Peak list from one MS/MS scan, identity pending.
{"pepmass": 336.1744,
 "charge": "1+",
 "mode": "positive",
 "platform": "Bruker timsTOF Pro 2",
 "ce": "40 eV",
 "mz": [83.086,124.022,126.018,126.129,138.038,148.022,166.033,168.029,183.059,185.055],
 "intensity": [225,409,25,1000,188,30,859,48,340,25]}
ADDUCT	[M+H]+
FORMULA	C17H25N3O2S
SMILES	CN(CC(=O)Nc1ccccc1SCC(N)=O)C1CCCCC1
